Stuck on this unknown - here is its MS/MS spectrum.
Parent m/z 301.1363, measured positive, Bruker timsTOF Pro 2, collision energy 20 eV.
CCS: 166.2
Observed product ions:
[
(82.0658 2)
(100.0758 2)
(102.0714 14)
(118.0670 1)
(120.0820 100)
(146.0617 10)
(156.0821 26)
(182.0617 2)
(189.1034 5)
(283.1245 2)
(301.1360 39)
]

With [M+H]+ as the ion type, we get M = 301.1363 - 1.0073 = 300.1290.
Formula: C14H18F2N2O3, +1.6 ppm, RDBE 6 (one of 36 candidates at 10 ppm).
Main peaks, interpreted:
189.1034 C8H14FN2O2+, loss of C6H5FO
156.0821 C8H11FNO+, loss of C6H8FNO2
146.0617 C6H9FNO2+, loss of C8H10FNO
120.0820 C5H11FNO+, loss of C9H8FNO2
102.0714 C5H9FN+, loss of C9H10FNO3
Cleavage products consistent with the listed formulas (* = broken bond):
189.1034 *CCNC(=O)N1CC(F)CC1CO
156.0821 *NCCOc1ccccc1F
146.0617 *C(=O)N1CC(F)CC1CO
120.0820 *N1CC(F)CC1CO
Correct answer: O=C(NCCOc1ccccc1F)N1CC(F)CC1CO with formula C14H18F2N2O3
